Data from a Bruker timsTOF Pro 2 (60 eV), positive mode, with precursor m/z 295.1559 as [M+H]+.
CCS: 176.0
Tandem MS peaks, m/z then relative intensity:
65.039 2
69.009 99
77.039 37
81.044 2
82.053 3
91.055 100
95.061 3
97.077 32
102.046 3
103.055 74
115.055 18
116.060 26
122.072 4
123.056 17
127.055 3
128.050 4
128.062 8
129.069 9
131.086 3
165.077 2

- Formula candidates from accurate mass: C17H18N4O (+1.9 ppm), C14H24F2O2S (+7.2 ppm), C12H24FN2O3P (-7.6 ppm), C14H28ClO2P (-9.9 ppm); 22 CHNOPSFCl formulas within 10 ppm
- Molecular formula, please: C17H18N4O
- Exercise: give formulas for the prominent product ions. 103.055 C8H7+; 97.077 C5H9N2+; 91.055 C7H7+; 77.039 C6H5+; 69.009 C2HN2O+
- Proposed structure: C1CC(c2ccccc2)(c2noc(-c3c(C)cnn3C)n2)C1
- What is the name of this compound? 5-(1,4-dimethyl-1H-pyrazol-5-yl)-3-(1-phenylcyclobutyl)-1,2,4-oxadiazole
